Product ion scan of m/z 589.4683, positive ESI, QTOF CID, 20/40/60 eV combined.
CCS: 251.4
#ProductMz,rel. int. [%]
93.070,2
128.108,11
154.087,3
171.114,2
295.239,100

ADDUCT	[2M+H]+
NEUTRAL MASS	294.2307
FORMULA	C17H30N2O2
FRAGMENTS	295.239 C17H31N2O2+; 128.108 C7H14NO+
SMILES	CC(CC1CCCCC1)NC(=O)N1C2CCC1CC(O)C2
